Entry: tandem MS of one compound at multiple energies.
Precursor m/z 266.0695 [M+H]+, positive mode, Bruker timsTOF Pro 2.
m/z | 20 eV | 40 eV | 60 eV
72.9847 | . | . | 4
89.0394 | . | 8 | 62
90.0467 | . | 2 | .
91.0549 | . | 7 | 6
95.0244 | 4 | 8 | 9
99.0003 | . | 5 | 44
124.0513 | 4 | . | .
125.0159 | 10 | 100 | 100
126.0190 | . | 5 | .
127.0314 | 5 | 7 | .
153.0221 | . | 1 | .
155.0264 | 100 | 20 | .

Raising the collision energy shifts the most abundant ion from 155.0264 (C8H8ClO+) to 125.0159 (C7H6Cl+).
Fragmentation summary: 155.0264 C8H8ClO+, 125.0159 C7H6Cl+, 99.0003 C5H4Cl+, 89.0394 C7H5+
Top-ranked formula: C12H12ClN3O2
So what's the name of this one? N-[(2-chloro-6-methoxyphenyl)methyl]-1H-pyrazole-3-carboxamide
SMILES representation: COc1cccc(Cl)c1CNC(=O)c1cc[nH]n1
